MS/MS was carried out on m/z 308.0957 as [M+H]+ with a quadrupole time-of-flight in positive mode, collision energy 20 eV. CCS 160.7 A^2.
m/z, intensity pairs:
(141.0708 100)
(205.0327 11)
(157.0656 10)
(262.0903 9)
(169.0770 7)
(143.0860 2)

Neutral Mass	307.0878
Precursor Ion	C15H18NO4S+
Fragments	262.0903 C14H16NO2S+, 205.0327 C11H9O2S+, 141.0708 C11H9+
Neutral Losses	CH2O2 (formic acid (or H2O + CO)) to 262.0903
Formula	C15H17NO4S
Rdbe	8
Groups	carboxylic acid; sulfonamide; benzene ring
Smiles	c1ccc2ccc(C)c(S(=O)(=O)N(C)C(C)C(=O)O)c2c1
Name	2-(N-methyl-2-methylnaphthalene-1-sulfonamido)propanoic acid
